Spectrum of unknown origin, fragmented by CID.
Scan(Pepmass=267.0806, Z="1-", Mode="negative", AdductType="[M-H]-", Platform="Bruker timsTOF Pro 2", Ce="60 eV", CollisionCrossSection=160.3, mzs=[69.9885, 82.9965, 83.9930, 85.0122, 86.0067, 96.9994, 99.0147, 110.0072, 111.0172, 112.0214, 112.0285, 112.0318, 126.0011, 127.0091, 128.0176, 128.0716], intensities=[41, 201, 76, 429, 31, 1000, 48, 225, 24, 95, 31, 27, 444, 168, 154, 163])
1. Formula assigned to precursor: C12H15N2O3S-
2. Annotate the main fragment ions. 110.0072 C5H4NS-, 96.9994 C4H3NS-, 82.9965 C4H3S-
3. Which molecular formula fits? C12H16N2O3S
4. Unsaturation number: 6
5. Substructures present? carboxylic acid; amide; pyrrolidine; thiazole
6. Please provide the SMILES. CC1(C(=O)O)CCN(C(=O)CCc2cscn2)C1
